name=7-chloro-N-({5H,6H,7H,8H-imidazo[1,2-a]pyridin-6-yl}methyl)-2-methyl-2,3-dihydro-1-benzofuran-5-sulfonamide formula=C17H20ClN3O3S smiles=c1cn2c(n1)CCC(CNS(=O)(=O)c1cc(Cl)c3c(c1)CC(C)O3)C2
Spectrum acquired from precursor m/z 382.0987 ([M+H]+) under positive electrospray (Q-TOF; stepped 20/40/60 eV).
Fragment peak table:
382.099 999
167.026 75
121.076 358
96.068 117
95.060 112
82.052 87
